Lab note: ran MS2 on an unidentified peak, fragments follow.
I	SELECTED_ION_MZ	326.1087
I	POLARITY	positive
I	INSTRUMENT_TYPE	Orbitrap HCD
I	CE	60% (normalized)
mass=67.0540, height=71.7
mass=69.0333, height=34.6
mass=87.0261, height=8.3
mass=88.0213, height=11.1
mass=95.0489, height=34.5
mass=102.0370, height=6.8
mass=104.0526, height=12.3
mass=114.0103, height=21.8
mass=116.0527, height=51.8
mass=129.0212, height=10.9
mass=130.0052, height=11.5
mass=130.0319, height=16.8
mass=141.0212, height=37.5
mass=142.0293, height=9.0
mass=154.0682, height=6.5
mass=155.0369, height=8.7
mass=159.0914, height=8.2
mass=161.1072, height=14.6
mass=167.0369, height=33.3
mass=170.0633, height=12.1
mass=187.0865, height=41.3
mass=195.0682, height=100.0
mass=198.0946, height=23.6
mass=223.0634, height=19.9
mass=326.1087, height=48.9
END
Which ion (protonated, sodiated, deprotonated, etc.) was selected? [M+H]+. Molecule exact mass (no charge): 325.1016. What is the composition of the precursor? C15H21ClN3OS+. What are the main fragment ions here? 195.0682 C10H12ClN2+, 187.0865 C11H11N2O+, 167.0369 C8H8ClN2+, 141.0212 C6H6ClN2+, 116.0527 C5H10NS+, 95.0489 C6H7O+, 69.0333 C4H5O+, 67.0540 C5H7+. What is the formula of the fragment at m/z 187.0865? C11H11N2O+. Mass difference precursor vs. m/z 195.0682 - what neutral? C5H9NOS. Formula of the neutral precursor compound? C15H20ClN3OS. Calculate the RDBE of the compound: 7. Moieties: amide, aniline nitrogen, thioether, pyridine, piperidine, aryl chloride. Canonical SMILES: O=C(C1CCCN(c2ccncc2Cl)C1)N1CCSCC1.
